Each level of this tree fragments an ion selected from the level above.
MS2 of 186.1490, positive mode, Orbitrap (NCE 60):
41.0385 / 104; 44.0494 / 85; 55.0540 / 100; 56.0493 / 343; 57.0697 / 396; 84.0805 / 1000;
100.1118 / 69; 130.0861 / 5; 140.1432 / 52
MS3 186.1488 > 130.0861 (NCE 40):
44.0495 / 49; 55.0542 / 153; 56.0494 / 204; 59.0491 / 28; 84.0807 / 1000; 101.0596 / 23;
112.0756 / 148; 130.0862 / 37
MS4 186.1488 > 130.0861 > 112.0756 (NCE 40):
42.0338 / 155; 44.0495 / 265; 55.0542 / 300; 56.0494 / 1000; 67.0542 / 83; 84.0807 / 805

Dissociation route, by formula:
C10H20NO2+ -(C4H8)-> C6H12NO2+ -(H2O)-> C6H10NO+
- Fragmented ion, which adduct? [M+H]+
- Based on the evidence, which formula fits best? C10H19NO2
- Putative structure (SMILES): CC(C)CN1CCCC(C(=O)O)C1
